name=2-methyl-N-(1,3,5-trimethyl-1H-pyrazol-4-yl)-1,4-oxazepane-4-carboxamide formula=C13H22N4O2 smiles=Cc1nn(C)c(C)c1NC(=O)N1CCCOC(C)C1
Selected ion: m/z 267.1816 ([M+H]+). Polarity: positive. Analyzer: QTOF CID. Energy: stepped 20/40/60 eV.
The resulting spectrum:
dominant, > 30 %: 152.0826. intermediate, 5–30 %: 83.0614, 116.1076, 267.1823. minor, ≤ 5 %: 109.0765, 110.0842, 137.0588.
CCS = 166.9
